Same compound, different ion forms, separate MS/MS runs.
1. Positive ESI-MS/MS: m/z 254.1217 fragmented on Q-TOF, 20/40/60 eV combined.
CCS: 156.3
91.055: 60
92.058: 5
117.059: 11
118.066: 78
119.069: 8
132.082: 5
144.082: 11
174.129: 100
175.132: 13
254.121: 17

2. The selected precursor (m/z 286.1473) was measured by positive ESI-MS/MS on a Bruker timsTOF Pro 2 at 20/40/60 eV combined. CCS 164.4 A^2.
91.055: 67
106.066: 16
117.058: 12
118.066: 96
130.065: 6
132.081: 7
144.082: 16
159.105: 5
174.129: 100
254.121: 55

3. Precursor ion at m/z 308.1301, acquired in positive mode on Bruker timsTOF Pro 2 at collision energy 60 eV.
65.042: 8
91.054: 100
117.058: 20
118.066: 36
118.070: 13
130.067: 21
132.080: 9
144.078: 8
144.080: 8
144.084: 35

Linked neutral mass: 285.1406 from 254.1217 as [M+H-CH3OH]+; 285.1400 from 286.1473 as [M+H]+; 285.1409 from 308.1301 as [M+Na]+
1. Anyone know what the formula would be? C14H23NO3S
2. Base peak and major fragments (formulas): from the [M+Na]+ precursor, 144.078 C8H11NNa+; 132.080 C9H10N+; 118.066 C8H8N+; 117.058 C8H7N+; 91.054 C7H7+
3. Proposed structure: CCC(C)(CNc1ccccc1CS(C)(=O)=O)OC
